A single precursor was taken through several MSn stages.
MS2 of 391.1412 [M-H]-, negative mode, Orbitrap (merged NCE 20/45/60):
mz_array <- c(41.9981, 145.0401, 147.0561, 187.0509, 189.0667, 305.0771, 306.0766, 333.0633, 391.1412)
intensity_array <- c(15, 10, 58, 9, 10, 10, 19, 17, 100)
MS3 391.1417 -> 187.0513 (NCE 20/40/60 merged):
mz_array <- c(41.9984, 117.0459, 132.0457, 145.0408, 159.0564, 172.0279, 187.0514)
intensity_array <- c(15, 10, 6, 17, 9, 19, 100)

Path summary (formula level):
C21H19N4O4- -(C11H12N2O2)-> C10H7N2O2-
- Formula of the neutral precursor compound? C21H20N4O4
- Connectivity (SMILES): c1(-c2noc(-c3cccc(NC(C)=O)c3C)n2)ccc2c(c1)oc(=O)n2C(C)C
- Identify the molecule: N-(2-METHYL-3-{3-[2-OXO-3-(PROPAN-2-YL)-2,3-DIHYDRO-1,3-BENZOXAZOL-6-YL]-1,2,4-OXADIAZOL-5-YL}PHENYL)ACETAMIDE
